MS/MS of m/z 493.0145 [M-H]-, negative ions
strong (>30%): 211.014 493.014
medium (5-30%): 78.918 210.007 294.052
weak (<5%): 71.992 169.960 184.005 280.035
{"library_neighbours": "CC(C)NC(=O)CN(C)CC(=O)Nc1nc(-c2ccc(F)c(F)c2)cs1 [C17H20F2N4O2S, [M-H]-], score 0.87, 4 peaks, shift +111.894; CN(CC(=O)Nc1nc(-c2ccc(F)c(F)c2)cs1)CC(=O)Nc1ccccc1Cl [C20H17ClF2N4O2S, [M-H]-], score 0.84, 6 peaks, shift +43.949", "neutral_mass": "494.0224", "formula": "C20H17BrF2N4O2S", "fragments": "294.052 C13H10F2N3OS-; 169.960 C6H5BrN-; 78.918 Br-", "smiles": "c1ccc(Br)c(NC(=O)CN(C)CC(=O)Nc2nc(-c3ccc(F)c(F)c3)cs2)c1", "instrument": "Bruker timsTOF Pro 2", "collision_energy": "stepped 20/40/60 eV", "ccs": "198.3"}
